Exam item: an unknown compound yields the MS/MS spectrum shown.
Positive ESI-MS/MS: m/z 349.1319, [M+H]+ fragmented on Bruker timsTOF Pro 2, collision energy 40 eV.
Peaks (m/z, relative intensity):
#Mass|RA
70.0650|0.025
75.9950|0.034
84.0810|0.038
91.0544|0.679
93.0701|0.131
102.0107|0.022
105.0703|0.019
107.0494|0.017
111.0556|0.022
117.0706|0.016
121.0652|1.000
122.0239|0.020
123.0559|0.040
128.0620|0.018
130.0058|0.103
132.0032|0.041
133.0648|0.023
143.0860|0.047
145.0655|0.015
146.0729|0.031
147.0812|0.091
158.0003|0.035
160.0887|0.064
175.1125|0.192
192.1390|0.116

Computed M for [M+H]+: 349.1319 - 1.0073 = 348.1246
Elemental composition C18H21ClN2O3 (+1.6 ppm, RDBE 9), picked from 89 formulas within 10 ppm.
MS2 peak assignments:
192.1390 C12H18NO+, loss of C6H4ClNO2
175.1125 C12H15O+, loss of C6H7ClN2O2
121.0652 C8H9O+, loss of C10H13ClN2O2
93.0701 C7H9+, loss of C11H13ClN2O3
91.0544 C7H7+, loss of C11H15ClN2O3; benzyl/tropylium
Candidate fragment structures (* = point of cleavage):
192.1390 *N1CCCC1Cc1ccccc1OC
175.1125 *CCCC(*)Cc1ccccc1OC
121.0652 *Cc1ccccc1OC
93.0701 *Cc1ccccc1*
On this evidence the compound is 2-(5-chloro-3-methyl-1,2-oxazol-4-yl)-1-{2-[(2-methoxyphenyl)methyl]pyrrolidin-1-yl}ethan-1-one (C18H21ClN2O3), SMILES COc1ccccc1CC1CCCN1C(=O)Cc1c(C)noc1Cl.
